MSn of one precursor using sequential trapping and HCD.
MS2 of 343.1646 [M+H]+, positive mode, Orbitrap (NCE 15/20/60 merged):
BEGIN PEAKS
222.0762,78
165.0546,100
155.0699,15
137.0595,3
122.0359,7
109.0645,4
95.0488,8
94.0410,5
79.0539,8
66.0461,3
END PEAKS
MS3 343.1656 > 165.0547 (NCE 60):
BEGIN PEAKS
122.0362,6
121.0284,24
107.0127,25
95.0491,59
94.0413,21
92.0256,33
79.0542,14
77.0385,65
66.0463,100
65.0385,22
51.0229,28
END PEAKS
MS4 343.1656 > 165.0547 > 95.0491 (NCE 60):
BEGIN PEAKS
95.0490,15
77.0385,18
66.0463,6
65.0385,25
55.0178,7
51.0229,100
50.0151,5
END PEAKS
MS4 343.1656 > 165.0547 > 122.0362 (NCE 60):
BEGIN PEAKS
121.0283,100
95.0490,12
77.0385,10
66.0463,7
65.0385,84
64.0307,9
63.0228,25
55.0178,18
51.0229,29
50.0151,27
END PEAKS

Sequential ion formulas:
C19H23N2O4+ -(C10H14N2O)-> C9H9O3+ -(C3H2O2)-> C6H7O+
C19H23N2O4+ -(C10H14N2O)-> C9H9O3+ -(C2H3O)-> C7H6O2+
- what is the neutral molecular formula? C19H22N2O4
- Best-matching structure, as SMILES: COc1ccc(C(=O)NCC(=O)Nc2cc(C)cc(C)c2)cc1OC
